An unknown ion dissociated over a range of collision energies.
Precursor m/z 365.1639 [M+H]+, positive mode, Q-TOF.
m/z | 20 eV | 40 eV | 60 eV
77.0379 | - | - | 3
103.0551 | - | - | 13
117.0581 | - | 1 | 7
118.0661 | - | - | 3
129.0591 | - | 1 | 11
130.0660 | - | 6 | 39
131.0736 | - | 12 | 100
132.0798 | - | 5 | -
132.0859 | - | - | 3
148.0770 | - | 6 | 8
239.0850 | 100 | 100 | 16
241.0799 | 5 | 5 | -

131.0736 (C9H9N+) becomes the base peak at high energy, while 239.0850 (C11H15N2O2S+) holds that role at low energy.
- Identify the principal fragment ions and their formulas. 239.0850 C11H15N2O2S+, 131.0736 C9H9N+, 130.0660 C9H8N+, 103.0551 C8H7+
- Formula: C17H24N4O3S
- Name: 1-[(3-butyl-1,2,4-oxadiazol-5-yl)methyl]-N-ethyl-2,3-dihydro-1H-indole-6-sulfonamide
- SMILES: CCCCc1noc(CN2CCc3ccc(S(=O)(=O)NCC)cc32)n1
